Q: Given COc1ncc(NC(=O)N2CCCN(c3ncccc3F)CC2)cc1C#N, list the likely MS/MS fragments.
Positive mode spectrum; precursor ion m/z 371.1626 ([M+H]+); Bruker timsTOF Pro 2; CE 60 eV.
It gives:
tall, >30% at m/z 139.0675 [C7H8FN2+] 125.0516 [C6H6FN2+].
medium, 5-30% at m/z 176.0469 [C8H6N3O2+] 161.0229 153.0829 [C8H10FN2+] 151.0675 [C8H8FN2+] 149.0356 [C7H5N2O2+] 148.0515 137.0519 [C7H6FN2+] 133.0281 121.0408 119.0612 119.0247 113.0516 [C5H6FN2+] 112.0565 96.0253 [C5H3FN+].
